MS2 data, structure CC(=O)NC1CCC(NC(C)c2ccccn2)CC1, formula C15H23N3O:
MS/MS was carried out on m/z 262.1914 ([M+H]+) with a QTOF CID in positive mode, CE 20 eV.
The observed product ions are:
81.0699 7 C6H9+
98.0966 7 C6H12N+
106.0654 26 C7H8N+
123.0920 22 C7H11N2+
140.1075 100 C8H14NO+
183.1498 2 C10H19N2O+
203.1548 2 C13H19N2+
262.1917 73 C15H24N3O+
Collision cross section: 166.1
